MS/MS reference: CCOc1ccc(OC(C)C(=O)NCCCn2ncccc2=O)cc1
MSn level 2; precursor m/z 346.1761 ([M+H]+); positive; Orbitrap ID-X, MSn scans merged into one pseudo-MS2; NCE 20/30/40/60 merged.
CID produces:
#MZ	INTENSITY
137.0710	1000
250.1438	602
109.0397	443
346.1755	321
55.0178	282
165.0911	281
113.0837	263
112.0757	177
81.0447	155
208.1081	138
97.0399	137
84.0444	120
180.1132	110
154.0974	109
209.1161	92
54.0338	89
